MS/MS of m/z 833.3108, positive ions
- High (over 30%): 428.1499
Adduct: [2M+Na]+
Neutral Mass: 405.1601
Formula: C22H20FN5O2
Rdbe: 15
Instrument: Bruker timsTOF Pro 2
Collision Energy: 20 eV
Ccs: 283.3
